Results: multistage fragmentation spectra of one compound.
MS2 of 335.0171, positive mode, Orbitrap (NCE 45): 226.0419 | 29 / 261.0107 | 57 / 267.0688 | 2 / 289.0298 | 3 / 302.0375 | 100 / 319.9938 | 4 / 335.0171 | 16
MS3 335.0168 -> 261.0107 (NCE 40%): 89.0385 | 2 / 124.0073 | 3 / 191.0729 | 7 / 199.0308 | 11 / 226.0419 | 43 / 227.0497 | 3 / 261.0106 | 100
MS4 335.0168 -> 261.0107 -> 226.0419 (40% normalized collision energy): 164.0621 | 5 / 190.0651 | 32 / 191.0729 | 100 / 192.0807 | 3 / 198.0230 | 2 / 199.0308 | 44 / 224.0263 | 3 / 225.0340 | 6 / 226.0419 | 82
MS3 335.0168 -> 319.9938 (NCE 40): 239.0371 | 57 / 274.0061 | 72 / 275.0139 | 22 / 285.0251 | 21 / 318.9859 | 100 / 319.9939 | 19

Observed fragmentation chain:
C16H13Cl2N2S+ -(C2H4NS)-> C14H9Cl2N+ -(Cl)-> C14H9ClN+
C16H13Cl2N2S+ -(CH3)-> C15H10Cl2N2S+
Adduct: [M+H]+
Formula: C16H12Cl2N2S
Smiles: CN1C(=S)CN=C(c2ccccc2Cl)c2cc(Cl)ccc21
